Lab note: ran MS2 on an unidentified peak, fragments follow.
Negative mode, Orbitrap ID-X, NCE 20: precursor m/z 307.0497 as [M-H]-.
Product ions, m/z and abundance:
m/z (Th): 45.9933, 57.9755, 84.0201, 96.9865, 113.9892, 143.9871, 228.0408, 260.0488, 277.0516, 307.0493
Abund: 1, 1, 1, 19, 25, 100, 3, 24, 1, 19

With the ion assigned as [M-H]-, the free molecule has mass 307.0497 + 1.0073 = 308.0570.
At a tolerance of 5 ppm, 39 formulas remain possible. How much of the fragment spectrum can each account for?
C6H15Cl2FN6O3 +1.0 ppm, 97%
C7H12F4N4O3S +1.1 ppm, 100%
C11H14ClFN2O5 -1.8 ppm, 97%
C12H12N4O4S -3.1 ppm, 100%
Rather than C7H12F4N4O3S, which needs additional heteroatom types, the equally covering C12H12N4O4S is selected (-3.1 ppm, RDBE 9).
Assign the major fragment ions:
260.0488 C12H10N3O2S-, loss of HNO2
143.9871 C3H2N3O2S-, loss of C9H9NO2
113.9892 C3H2N2OS-, loss of C9H9N2O3
96.9865 C3HN2S-, loss of C9H10N2O4
For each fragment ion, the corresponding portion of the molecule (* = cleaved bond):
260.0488 *c1cnc(NC(=O)NCc2ccc(OC)cc2)s1
143.9871 *Nc1ncc([N+](=O)[O-])s1
113.9892 *c1ncc([N+](*)=O)s1
96.9865 *Nc1ncc(*)s1
Identity: AR-A014418, C12H12N4O4S, structure COc1ccc(CNC(=O)Nc2ncc([N+](=O)[O-])s2)cc1.
